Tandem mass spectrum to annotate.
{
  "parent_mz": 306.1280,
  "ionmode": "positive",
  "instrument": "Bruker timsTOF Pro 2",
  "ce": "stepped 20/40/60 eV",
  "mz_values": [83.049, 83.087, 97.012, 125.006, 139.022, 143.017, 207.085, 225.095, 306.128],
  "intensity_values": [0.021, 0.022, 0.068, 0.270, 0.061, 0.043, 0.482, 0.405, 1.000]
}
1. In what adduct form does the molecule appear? [M+H]+
2. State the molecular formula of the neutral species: C15H19N3O2S
3. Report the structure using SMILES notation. c1(C2CCCCC2)ccc(S(=O)(=O)Cc2c[nH]nn2)cc1
